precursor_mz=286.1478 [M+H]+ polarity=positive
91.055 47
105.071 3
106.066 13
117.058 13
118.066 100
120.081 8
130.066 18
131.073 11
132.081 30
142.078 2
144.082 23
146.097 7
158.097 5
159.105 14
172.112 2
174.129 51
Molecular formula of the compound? C14H23NO3S. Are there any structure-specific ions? 91.055 = benzyl/tropylium. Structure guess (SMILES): CCCC(CNc1ccccc1CS(C)(=O)=O)OC. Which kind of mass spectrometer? Bruker timsTOF Pro 2. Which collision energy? 40 eV. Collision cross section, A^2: 165.5.
